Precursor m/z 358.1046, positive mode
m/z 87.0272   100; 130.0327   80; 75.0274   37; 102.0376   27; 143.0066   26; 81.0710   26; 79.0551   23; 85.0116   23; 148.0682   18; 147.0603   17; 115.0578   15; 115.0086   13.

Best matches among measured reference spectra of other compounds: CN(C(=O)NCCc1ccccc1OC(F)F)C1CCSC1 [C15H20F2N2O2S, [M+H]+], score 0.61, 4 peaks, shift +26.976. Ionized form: [M+H]+. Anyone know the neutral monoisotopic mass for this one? 357.0966. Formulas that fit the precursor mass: C17H21ClFNO2S (+2.1 ppm), C20H17F2NOS (-7.2 ppm), C11H24N3O4PS2 (+7.7 ppm), C13H17FN5O4P (-8.1 ppm); 98 CHNOPSFCl formulas within 10 ppm. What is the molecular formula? C17H21ClFNO2S. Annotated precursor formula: C17H22ClFNO2S+. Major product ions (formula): 148.0682 C10H9F+; 147.0603 C10H8F+; 143.0066 C7H5ClF+; 115.0578 C6H11S+; 102.0376 C4H8NS+; 87.0272 C4H7S+; 75.0274 C3H7S+. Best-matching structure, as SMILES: CCSC1(CNC(=O)C2CCOC2c2ccc(Cl)c(F)c2)CC1. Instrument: Bruker timsTOF Pro 2. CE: 60 eV. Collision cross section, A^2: 186.3.
